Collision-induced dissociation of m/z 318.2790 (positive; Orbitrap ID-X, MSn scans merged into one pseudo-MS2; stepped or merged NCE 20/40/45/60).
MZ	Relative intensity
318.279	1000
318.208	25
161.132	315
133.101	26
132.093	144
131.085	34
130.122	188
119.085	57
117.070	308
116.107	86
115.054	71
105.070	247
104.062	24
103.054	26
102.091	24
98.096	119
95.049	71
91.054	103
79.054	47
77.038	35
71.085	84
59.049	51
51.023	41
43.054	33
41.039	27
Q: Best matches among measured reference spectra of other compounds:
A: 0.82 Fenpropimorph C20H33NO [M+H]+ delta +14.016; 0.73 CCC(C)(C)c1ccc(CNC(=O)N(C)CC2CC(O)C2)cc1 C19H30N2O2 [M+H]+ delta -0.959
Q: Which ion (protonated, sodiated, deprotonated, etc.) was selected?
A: [M+H]+
Q: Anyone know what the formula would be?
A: C21H35NO
Q: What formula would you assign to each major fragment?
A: 161.132 C12H17+; 132.093 C10H12+; 130.122 C7H16NO+; 117.070 C9H9+; 98.096 C6H12N+
Q: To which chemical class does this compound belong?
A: Phenylpropanes
Q: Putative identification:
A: Amorolfine
Q: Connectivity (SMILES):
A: CCC(C)(C)c1ccc(CC(C)CN2CC(C)OC(C)C2)cc1
